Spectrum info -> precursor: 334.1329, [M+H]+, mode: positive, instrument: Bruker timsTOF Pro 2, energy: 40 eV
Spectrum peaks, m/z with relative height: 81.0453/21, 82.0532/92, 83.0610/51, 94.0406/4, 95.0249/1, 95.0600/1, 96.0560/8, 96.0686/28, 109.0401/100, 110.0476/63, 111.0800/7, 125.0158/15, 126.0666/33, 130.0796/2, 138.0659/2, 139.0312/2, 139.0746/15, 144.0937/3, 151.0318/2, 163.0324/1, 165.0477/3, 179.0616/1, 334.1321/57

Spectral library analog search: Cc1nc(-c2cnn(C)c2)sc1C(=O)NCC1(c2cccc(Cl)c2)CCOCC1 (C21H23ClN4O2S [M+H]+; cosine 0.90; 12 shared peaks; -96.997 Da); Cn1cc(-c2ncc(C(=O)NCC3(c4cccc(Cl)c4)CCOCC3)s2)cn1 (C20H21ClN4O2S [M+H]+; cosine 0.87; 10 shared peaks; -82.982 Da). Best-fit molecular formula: C17H20ClN3O2. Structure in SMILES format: Cn1cncc1C(=O)NCC1(c2ccccc2Cl)CCOCC1. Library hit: N-{[4-(2-chlorophenyl)oxan-4-yl]methyl}-1-methyl-1H-imidazole-5-carboxamide.
